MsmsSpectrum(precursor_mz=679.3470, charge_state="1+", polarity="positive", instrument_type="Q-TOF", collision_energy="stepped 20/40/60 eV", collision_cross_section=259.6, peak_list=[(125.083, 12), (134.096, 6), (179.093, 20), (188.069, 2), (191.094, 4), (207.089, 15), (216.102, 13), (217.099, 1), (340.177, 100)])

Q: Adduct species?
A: [2M+H]+
Q: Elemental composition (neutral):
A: C18H21N5O2
Q: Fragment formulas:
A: 340.177 C18H22N5O2+; 216.102 C13H14NO2+; 207.089 C9H11N4O2+; 191.094 C9H11N4O+; 179.093 C8H11N4O+; 134.096 C9H12N+; 125.083 C5H9N4+
Q: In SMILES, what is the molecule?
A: CCc1cccc(N2CC(C(=O)N3CCCn4ncnc43)CC2=O)c1
Q: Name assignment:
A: 1-(3-ethylphenyl)-4-{4H,5H,6H,7H-[1,2,4]triazolo[1,5-a]pyrimidine-4-carbonyl}pyrrolidin-2-one
